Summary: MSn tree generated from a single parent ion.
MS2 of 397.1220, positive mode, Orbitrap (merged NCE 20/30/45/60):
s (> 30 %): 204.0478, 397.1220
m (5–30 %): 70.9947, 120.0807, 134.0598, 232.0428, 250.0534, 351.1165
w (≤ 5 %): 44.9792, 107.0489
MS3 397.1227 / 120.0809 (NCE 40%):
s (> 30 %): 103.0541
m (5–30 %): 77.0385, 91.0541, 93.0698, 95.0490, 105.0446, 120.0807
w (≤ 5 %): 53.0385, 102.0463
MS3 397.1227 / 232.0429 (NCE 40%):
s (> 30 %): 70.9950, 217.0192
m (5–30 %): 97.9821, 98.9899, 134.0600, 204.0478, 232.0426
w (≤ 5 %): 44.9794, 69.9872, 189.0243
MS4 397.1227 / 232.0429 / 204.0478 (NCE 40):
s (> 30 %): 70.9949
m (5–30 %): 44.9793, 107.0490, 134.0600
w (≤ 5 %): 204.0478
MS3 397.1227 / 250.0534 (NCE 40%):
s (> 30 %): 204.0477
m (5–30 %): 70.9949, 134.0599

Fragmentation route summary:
C21H21N2O4S+, minus C13H11NO4S gives C8H10N+
C21H21N2O4S+, minus C9H11NO2 gives C12H10NO2S+, minus CO gives C11H10NOS+
1. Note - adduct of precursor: [M+H]+
2. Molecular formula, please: C21H20N2O4S
3. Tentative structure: COc1ccccc1-c1nc(CC(=O)NC(Cc2ccccc2)C(=O)O)cs1
